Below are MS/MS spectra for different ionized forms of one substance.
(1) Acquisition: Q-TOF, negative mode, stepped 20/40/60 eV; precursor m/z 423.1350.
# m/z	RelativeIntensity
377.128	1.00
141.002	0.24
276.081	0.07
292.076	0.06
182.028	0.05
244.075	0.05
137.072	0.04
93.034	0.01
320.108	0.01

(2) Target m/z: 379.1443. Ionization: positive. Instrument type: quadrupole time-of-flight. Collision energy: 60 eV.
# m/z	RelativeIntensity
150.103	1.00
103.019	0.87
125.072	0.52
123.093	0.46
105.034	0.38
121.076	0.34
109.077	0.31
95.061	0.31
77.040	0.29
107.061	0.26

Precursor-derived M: 378.1368 from 423.1350 as [M+HCOO]-; 378.1370 from 379.1443 as [M+H]+.
What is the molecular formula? C17H22N4O4S
Propose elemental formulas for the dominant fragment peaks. from the [M+HCOO]- precursor, 377.128 C17H21N4O4S-, 292.076 C13H14N3O3S-, 276.081 C13H14N3O2S-, 182.028 C8H8NO2S-, 141.002 C6H5O2S-
Deduced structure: CCn1cc(C2CN(S(=O)(=O)c3ccc(C(=O)NC)cc3)CCO2)cn1
